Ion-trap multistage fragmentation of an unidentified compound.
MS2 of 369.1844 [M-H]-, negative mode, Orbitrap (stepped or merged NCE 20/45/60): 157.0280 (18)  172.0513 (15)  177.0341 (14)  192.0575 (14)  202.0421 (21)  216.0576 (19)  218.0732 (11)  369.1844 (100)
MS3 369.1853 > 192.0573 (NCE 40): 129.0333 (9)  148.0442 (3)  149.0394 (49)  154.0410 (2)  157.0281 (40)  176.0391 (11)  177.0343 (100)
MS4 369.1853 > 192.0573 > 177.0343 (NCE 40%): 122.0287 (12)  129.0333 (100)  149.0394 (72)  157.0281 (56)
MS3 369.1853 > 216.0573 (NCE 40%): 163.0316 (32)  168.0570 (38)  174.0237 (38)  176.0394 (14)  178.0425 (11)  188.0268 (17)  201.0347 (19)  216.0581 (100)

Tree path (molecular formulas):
C19H22FN6O- -(C10H15N3)-> C9H7FN3O- -(CH3)-> C8H4FN3O-
{"formula": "C19H23FN6O", "smiles": "COc1ccc2c(NC3CCCN(c4cc(C)nn4C)C3)ncnc2c1F"}
